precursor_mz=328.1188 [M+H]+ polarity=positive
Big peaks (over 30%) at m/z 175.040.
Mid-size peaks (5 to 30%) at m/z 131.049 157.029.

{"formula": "C18H17NO5", "rdbe": "11", "smiles": "O=C(O)c1cc2cc(CN3CCOC(c4ccco4)C3)ccc2o1", "instrument": "Bruker timsTOF Pro 2", "collision_energy": "40 eV", "ccs": "184.0"}
